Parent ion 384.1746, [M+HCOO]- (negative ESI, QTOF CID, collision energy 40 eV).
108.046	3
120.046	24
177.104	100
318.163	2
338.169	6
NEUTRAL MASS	339.1758
FORMULA	C17H23F2N3O2
PRECURSOR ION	C18H24F2N3O4-
FRAGMENTS	338.169 C17H22F2N3O2-; 177.104 C10H13N2O-; 120.046 C7H6NO-
SMILES	O=C(NC1CCCC(F)(F)C1)N1CCN(c2cccc(O)c2)CC1
